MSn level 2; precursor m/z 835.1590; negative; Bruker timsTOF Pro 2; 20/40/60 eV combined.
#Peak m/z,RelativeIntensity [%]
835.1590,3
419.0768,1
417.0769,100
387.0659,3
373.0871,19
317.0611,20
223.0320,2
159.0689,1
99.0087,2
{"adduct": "[2M-H]-", "neutral_mass": "418.0835", "formula": "C19H18N2O7S", "fragments": "387.0659 C18H15N2O6S-", "smiles": "O=C(O)C1CC(=O)N(c2ccc(S(=O)(=O)Nc3ccc4c(c3)OCCO4)cc2)C1"}
